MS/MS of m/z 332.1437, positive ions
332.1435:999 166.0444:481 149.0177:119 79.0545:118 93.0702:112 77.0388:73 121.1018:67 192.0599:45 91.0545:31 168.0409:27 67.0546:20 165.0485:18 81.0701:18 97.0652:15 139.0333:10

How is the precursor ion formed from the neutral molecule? [M+H]+. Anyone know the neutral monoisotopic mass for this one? 331.1354. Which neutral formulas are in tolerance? C25H17N (+1.0 ppm), C17H21N3O2S (+2.9 ppm), C13H27ClFNO3S (-6.0 ppm); 53 CHNOPSFCl formulas within 10 ppm. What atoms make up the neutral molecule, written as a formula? C17H21N3O2S. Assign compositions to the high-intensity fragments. 166.0444 C7H8N3S+; 149.0177 C7H5N2S+; 79.0545 C6H7+. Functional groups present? carboxylic acid, thiophene, pyrimidine. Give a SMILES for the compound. Cc1cc2c(NC3CC4(CCC(C(=O)O)CC4)C3)ncnc2s1. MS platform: Bruker timsTOF Pro 2. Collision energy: stepped 20/40/60 eV. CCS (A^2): 188.7.
